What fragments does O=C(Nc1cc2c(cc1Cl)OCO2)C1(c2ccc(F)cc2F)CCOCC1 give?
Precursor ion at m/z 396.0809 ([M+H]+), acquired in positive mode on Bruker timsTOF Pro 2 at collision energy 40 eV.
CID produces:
- mz[197.0779] = 0.34 [C11H11F2O+]
- mz[179.0673] = 0.23 [C11H9F2+]
- mz[172.0167] = 0.03
- mz[169.0466] = 0.07 [C9H7F2O+]
- mz[167.0674] = 0.76 [C10H9F2+]
- mz[164.0446] = 0.06
- mz[153.0518] = 0.49 [C9H7F2+]
- mz[147.0621] = 0.02
- mz[141.0517] = 0.33 [C8H7F2+]
- mz[141.0156] = 0.04
- mz[139.0360] = 0.09 [C8H5F2+]
- mz[127.0362] = 1.00 [C7H5F2+]
